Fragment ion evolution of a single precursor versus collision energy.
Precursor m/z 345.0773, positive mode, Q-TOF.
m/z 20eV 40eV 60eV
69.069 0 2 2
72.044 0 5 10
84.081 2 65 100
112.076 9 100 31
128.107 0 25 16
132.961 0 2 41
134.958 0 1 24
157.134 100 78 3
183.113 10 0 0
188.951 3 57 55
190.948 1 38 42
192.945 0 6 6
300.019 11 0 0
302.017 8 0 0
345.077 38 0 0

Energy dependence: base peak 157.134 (C8H17N2O+) at low CE -> 84.081 (C5H10N+) at high CE.
{"adduct": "[M+H]+", "fragments": "300.019 C13H12Cl2NO3+, 188.951 C7H3Cl2O2+, 183.113 C9H15N2O2+, 157.134 C8H17N2O+, 132.961 C5H3Cl2+, 128.107 C7H14NO+, 112.076 C6H10NO+, 84.081 C5H10N+", "formula": "C15H18Cl2N2O3", "smiles": "CN(C)C(=O)C1CCCN(C(=O)c2c(O)cc(Cl)cc2Cl)C1"}
